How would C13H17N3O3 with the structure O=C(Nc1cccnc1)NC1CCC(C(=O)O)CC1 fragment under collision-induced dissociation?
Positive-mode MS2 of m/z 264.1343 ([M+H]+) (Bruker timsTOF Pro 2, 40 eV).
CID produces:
strong (>30%): 95.0604 [C5H7N2+] 121.0399 [C6H5N2O+]
weak (<5%): 68.0494 [C4H6N+] 78.0339 [C5H4N+] 81.0696 [C6H9+]
